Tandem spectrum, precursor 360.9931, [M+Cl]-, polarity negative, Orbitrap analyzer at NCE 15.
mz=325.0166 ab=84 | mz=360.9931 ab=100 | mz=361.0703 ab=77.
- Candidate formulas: C8H16ClFO8S (-0.4 ppm), C10H12F6OS2 (+1.0 ppm), C17H10O5S (-3.7 ppm), C14H12Cl2N2O3 (+3.7 ppm); 60 CHNOPSFCl formulas within 5 ppm
- What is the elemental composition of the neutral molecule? C14H12Cl2N2O3
- Substructure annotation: amide, benzene ring, furan, aryl chloride
- Tentative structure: O=C(NCCNC(=O)c1ccc(Cl)cc1Cl)c1ccco1
